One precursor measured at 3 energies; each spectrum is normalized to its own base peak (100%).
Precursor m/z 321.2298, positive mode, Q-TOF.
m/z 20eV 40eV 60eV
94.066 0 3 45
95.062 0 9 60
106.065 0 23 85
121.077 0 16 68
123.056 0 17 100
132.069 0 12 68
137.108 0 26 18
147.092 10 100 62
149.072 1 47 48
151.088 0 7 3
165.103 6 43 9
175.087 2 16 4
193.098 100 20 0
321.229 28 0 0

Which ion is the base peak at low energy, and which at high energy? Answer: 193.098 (C10H13N2O2+) and 123.056 (C6H7N2O+), respectively.
Ionized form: [M+H]+
Which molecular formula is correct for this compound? C17H28N4O2
Annotated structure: CCN1CCN(C(=O)c2cn(C)nc2C2CCOCC2)C(C)C1
